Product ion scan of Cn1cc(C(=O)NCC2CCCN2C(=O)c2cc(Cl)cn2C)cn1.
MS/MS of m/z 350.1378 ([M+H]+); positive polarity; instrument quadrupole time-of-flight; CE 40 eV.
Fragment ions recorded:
84.0810 6 C5H10N+
91.0545 18
109.0400 100 C5H5N2O+
114.0109 4 C5H5ClN+
142.0058 58 C6H5ClNO+
191.1296 21 C10H15N4+
224.0954 3 C11H15ClN3+
225.0786 9 C11H14ClN2O+
Ion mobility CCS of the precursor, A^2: 186.9
